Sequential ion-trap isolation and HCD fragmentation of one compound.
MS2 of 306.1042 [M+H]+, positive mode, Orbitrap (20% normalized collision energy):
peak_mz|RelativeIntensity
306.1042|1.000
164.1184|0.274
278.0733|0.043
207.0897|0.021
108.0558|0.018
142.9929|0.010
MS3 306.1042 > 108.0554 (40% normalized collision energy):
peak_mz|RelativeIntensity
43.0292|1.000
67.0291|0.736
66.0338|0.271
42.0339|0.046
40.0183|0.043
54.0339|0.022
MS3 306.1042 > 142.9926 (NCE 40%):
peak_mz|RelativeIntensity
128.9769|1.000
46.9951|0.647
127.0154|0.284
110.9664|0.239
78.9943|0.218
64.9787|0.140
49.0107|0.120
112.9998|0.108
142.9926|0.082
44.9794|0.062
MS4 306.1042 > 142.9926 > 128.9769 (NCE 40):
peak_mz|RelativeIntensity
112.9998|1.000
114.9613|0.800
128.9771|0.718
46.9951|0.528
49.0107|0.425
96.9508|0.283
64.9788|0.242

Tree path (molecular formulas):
C11H21N3O3PS+ -(C9H13N3)-> C2H8O3PS+ -(CH2)-> CH6O3PS+
Suggest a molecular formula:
C11H20N3O3PS
Give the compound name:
Pirimiphos-methyl
Output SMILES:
CCN(CC)c1nc(C)cc(OP(=S)(OC)OC)n1
